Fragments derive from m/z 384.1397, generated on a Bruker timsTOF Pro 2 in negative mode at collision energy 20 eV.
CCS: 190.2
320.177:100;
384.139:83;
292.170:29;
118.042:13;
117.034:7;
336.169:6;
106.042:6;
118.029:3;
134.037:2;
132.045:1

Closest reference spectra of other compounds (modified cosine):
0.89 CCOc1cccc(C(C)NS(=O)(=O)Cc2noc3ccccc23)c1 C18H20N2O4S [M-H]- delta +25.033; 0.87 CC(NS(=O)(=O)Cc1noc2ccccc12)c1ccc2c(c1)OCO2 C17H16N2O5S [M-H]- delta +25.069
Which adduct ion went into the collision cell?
[M-H]-
Formula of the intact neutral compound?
C20H23N3O3S
How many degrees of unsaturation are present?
11
Compound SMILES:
CC(NS(=O)(=O)Cc1noc2ccccc12)c1cccc(N2CCCC2)c1
Identify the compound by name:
1-(1,2-benzoxazol-3-yl)-N-{1-[3-(pyrrolidin-1-yl)phenyl]ethyl}methanesulfonamide
